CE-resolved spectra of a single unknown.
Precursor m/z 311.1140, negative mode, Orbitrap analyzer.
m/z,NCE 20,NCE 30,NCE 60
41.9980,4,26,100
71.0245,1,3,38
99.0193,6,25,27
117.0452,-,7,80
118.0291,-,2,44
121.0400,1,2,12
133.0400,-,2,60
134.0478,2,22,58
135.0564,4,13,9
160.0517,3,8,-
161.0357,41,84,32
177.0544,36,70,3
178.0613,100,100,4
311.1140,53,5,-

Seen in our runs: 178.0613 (C8H8N3O2-) tops the low-energy scan, 41.9980 (CNO-) tops the high-energy scan.
Ion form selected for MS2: [M-H]-
Give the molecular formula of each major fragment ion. 178.0613 C8H8N3O2-, 177.0544 C8H7N3O2-, 161.0357 C8H5N2O2-, 135.0564 C7H7N2O-, 134.0478 C7H6N2O-, 133.0400 C7H5N2O-, 121.0400 C6H5N2O-, 118.0291 C7H4NO-
Candidate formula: C16H16N4O3
Name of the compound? N-{2-[2-(4-methoxybenzylidene)hydrazino]-2-oxoethyl}isonicotinamide
Annotated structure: COc1ccc(C=NNC(=O)CNC(=O)c2ccncc2)cc1
